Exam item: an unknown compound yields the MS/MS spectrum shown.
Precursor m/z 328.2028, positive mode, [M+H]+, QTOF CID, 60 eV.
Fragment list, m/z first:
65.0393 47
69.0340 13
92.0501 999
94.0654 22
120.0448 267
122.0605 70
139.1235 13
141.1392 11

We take [M+H]+, so the intact neutral weighs 328.2028 - 1.0073 = 327.1955 Da.
10 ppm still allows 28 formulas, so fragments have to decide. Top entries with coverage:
C12H25N9S +0.5 ppm, 100%
C16H26FN3O3 -0.9 ppm, 100%
C19H25N3O2 +2.6 ppm, 100%
C14H26ClN7 +5.2 ppm, 100%
C14H23F2N7 -8.5 ppm, 100%
No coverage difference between C19H25N3O2 and C12H25N9S was observed; formula = C19H25N3O2 (+2.6 ppm, RDBE 9).
Assigned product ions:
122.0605 C7H8NO+, loss of C12H18N2O
120.0448 C7H6NO+, loss of C12H20N2O
92.0501 C6H6N+, loss of C13H20N2O2
65.0393 C5H5+, loss of C14H21N3O2
Possible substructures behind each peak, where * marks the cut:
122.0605 *C(=O)c1cccnc1C
120.0448 *C(=O)c1cccnc1C
92.0501 *c1cccnc1C
Best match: Cc1ncccc1C(=O)N1CCC2CN(C(=O)C3CC3)CC2CC1 [C19H25N3O2]
The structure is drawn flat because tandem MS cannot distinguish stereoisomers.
